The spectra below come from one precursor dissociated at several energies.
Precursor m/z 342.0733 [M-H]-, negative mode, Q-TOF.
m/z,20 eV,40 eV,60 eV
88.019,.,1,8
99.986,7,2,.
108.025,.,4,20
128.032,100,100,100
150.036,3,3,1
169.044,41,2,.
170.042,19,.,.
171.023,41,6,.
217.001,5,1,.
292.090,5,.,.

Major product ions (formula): 171.023 C6H7N2O2S-, 170.042 C8H6F2NO-, 169.044 C7H9N2OS-, 128.032 C6H4F2N-, 108.025 C6H3FN-
Which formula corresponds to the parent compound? C14H15F2N3O3S
Any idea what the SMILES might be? CC(C)c1noc(CS(=O)CC(=O)Nc2cc(F)ccc2F)n1
